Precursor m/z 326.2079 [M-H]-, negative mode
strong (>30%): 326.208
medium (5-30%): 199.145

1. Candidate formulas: C11H30ClN7O2 (+0.7 ppm), C10H30N7O3P (+1.2 ppm), C16H29N3O4 (-1.9 ppm); 9 CHNOPSFCl formulas within 5 ppm
2. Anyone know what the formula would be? C16H29N3O4
3. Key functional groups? carboxylic acid; amide; tertiary amine; piperazine; morpholine
4. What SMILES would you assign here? CC(C)CC(C(=O)O)N1CCN(C(=O)CN2CCOCC2)CC1
5. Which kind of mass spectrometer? Orbitrap ID-X
6. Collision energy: NCE 20%
